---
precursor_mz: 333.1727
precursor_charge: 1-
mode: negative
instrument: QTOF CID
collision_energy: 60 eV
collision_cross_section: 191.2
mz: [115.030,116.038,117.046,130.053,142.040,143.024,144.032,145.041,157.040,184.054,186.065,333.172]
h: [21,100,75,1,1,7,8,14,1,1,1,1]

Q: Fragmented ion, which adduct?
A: [M-H]-
Q: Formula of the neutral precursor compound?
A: C20H22N4O
Q: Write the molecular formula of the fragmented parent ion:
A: C20H21N4O-
Q: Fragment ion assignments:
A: 145.041 C8H5N2O-, 144.032 C8H4N2O-, 117.046 C7H5N2-, 116.038 C7H4N2-, 115.030 C7H3N2-
Q: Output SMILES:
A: Cc1cccc(N2CCN(C(=O)c3c[nH]c4ncccc34)CC2)c1C
